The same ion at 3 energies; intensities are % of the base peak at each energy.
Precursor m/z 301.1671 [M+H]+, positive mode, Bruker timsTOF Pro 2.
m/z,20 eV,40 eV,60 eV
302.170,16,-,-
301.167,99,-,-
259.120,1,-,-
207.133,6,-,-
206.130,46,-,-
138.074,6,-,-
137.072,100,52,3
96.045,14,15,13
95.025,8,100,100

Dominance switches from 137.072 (C7H9N2O+) to 95.025 (C4H3N2O+) across the collision energy range.
Q: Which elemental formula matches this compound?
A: C16H20N4O2
Q: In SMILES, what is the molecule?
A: CC(C)n1ccc(C(=O)N2CCC(Oc3cccnc3)C2)n1
